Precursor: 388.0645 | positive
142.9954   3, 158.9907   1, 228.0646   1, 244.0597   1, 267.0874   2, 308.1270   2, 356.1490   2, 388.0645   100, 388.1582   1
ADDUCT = [M+H]+
CANDIDATE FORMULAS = C19H14FNO5S (-1.2 ppm), C15H10F5N5S (-1.3 ppm), C12H17ClF3N5S2 (+1.6 ppm), C23H9N5S (-1.7 ppm), C14H17N3O6S2 (+3.5 ppm); 94 CHNOPSFCl formulas within 5 ppm
FORMULA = C19H14FNO5S
SMILES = O=C(c1cc(=O)c2ccccc2o1)N1CC(S(=O)(=O)c2ccc(F)cc2)C1
INSTRUMENT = Orbitrap ID-X
COLLISION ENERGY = NCE 20
